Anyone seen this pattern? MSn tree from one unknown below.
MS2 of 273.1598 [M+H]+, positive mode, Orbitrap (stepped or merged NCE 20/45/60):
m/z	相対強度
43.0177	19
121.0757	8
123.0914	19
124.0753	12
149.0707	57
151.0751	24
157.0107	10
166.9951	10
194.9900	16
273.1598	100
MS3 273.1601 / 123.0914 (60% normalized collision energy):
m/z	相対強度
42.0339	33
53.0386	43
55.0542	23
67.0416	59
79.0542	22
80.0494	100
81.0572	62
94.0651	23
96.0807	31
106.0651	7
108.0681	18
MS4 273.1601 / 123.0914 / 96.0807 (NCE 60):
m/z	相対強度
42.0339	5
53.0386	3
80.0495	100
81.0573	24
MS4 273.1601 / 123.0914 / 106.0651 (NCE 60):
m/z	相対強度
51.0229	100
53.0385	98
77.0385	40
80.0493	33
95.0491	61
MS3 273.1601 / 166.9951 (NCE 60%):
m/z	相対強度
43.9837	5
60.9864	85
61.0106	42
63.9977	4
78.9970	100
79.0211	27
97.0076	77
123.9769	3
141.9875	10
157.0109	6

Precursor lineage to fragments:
C16H21N2O2+, minus C9H10O2 gives C7H11N2+, minus CHN gives C6H10N+
C16H21N2O2+, minus C9H10O2 gives C7H11N2+, minus H3N gives C7H8N+
Identify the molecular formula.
C16H20N2O2
Structure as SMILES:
Cc1ccc(NC(=O)c2cc(C(C)C)oc2C)c(C)n1
